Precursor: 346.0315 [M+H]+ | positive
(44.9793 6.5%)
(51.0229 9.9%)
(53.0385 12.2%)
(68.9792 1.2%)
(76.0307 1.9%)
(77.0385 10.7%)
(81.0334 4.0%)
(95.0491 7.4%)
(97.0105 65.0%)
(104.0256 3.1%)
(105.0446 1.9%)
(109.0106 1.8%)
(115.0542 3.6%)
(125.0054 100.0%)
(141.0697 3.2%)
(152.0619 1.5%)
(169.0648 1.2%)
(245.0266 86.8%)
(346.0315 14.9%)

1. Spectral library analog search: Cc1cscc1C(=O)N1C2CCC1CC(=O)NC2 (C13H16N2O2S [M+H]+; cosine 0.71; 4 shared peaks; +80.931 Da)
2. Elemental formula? C15H11N3O3S2
3. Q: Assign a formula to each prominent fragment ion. 245.0266 C13H9O3S+, 125.0054 C6H5OS+, 104.0256 C7H4O+, 97.0105 C5H5S+, 77.0385 C6H5+
4. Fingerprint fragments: 77.0385 = phenyl
5. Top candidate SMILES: O=C(Nc1nncs1)c1ccc(S(=O)(=O)c2ccccc2)cc1
6. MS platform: Orbitrap ID-X, MSn scans merged into one pseudo-MS2
7. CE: stepped or merged NCE 20/30/40/60
